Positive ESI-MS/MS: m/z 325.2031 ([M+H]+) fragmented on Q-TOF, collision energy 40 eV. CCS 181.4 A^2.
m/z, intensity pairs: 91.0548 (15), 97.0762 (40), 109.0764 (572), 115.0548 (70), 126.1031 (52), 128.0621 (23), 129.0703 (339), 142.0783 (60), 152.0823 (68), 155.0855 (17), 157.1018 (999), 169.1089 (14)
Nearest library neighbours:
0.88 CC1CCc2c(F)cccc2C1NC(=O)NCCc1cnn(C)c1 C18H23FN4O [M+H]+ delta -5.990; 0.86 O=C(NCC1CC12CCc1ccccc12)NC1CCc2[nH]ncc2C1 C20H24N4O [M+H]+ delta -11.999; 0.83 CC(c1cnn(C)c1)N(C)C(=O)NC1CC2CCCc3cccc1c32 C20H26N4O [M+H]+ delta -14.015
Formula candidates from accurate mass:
C19H24N4O (+2.5 ppm), C17H29N2O2P (-2.6 ppm), C19H32S2 (+3.9 ppm), C16H30F2O2S (+7.3 ppm); 24 CHNOPSFCl formulas within 10 ppm
Neutral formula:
C19H24N4O
What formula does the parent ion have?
C19H25N4O+
Which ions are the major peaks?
157.1018 C12H13+; 152.0823 C7H10N3O+; 129.0703 C10H9+; 115.0548 C9H7+; 109.0764 C6H9N2+
What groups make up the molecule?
urea; benzene ring; pyrazole
Candidate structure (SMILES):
Cn1nccc1CCNC(=O)NC1CC2CCCc3cccc1c32
Substance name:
1-(1,2,2a,3,4,5-hexahydroacenaphthylen-1-yl)-3-[2-(1-methyl-1H-pyrazol-5-yl)ethyl]urea
